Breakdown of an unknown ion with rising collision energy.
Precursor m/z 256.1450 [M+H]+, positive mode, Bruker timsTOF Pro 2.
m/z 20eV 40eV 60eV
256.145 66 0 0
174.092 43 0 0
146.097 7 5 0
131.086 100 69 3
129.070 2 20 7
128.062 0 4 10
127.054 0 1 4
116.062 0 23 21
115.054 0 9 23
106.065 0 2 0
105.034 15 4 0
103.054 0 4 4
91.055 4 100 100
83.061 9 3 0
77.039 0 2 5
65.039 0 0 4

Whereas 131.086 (C10H11+) is the most intense fragment under gentle conditions, 91.055 (C7H7+) prevails under harsh ones.
Give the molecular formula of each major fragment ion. 131.086 C10H11+, 129.070 C10H9+, 116.062 C9H8+, 115.054 C9H7+, 91.055 C7H7+. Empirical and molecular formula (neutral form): C15H17N3O. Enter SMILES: c1(C2CC2)noc(N2CCCC2c2ccccc2)n1.
